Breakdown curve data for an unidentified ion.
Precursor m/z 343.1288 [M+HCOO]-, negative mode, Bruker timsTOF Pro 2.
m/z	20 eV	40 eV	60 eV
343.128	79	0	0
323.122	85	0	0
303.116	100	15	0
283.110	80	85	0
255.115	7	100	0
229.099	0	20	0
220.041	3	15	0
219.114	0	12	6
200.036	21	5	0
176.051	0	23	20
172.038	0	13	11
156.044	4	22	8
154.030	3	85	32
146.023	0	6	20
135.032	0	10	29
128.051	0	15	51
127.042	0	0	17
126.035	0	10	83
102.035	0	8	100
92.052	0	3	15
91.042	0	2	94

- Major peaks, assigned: 283.110 C16H15N2O3-, 255.115 C15H15N2O2-, 128.051 C9H6N-
- Formula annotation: C17H18N2O3
- Structure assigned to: methyl 2-methyl-2-phenyl-3-[(pyridin-4-yl)formamido]propanoate
- Proposed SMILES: COC(=O)C(C)(CNC(=O)c1ccncc1)c1ccccc1
